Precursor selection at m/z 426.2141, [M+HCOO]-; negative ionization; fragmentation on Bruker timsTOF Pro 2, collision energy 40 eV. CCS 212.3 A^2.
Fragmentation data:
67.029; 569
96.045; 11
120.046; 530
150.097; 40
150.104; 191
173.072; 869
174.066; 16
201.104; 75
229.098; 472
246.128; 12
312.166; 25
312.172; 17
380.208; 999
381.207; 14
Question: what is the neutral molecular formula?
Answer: C21H27N5O2
Question: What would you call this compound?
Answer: N-(1-benzoylpiperidin-4-yl)-4-(1H-imidazol-1-yl)piperidine-1-carboxamide
Question: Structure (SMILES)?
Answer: O=C(NC1CCN(C(=O)c2ccccc2)CC1)N1CCC(n2ccnc2)CC1
